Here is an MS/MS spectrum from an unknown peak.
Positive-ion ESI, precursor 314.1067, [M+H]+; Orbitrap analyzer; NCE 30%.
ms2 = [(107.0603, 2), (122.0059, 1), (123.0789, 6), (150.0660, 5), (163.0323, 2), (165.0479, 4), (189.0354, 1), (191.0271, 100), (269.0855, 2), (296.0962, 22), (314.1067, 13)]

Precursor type [M+H]+; M(neutral) = 314.1067 - 1.0073 = 313.0994 Da.
A 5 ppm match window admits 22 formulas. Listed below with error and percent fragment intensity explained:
C14H17ClFN3O2 +0.3 ppm, 97%
C15H15N5OS -1.0 ppm, 100%
C9H14F3N5O4 -1.2 ppm, 93%
C11H18ClF2N3O3 -3.4 ppm, 92%
C12H16FN5O2S -4.6 ppm, 83%
Result: C15H15N5OS explains the most MS/MS signal at -1.0 ppm, RDBE 11.
Subformula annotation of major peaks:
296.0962 C15H14N5S+, loss of water (H2O)
191.0271 C9H7N2OS+, loss of C6H9N3
165.0479 C8H9N2S+, loss of C7H7N3O
150.0660 C7H8N3O+, loss of C8H8N2S
123.0789 C6H9N3+, loss of C9H7N2OS
Q: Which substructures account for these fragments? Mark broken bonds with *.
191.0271 *C(=O)c1cc(-c2cccs2)nn1C
165.0479 *c1cc(-c2cccs2)nn1C
150.0660 *C(=O)NCc1cc(C)ncn1
123.0789 *NCc1cc(C)ncn1
It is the C15H15N5OS compound drawn as Cc1cc(CNC(=O)c2cc(-c3cccs3)nn2C)ncn1.
